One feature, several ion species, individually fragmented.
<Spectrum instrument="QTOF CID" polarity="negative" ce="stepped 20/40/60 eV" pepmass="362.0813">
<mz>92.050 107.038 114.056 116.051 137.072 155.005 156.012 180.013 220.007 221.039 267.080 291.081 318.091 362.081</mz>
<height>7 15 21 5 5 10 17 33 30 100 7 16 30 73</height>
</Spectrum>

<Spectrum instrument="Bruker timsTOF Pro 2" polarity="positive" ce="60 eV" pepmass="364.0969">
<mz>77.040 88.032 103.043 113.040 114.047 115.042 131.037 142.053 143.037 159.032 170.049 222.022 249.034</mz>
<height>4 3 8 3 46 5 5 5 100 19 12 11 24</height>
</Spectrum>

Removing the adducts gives 363.0886 from 362.0813 as [M-H]-; 363.0896 from 364.0969 as [M+H]+.
FORMULA	C16H17N3O5S
FRAGMENTS	from the [M+H]+ precursor, 249.034 C11H9N2O3S+; 77.040 C6H5+
SMILES	CS(=O)(=O)c1ccccc1-n1cc(C(=O)N2CCCC2C(=O)O)cn1
